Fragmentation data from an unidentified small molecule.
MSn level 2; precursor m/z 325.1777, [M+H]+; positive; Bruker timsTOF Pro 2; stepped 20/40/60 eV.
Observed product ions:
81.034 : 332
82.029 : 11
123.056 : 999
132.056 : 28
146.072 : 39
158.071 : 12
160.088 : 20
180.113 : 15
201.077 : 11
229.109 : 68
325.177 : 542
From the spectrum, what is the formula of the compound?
C17H20N6O
Molecular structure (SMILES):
Cc1cc(C(=O)N2CCCN(c3ncccc3C#N)CC2)n(C)n1
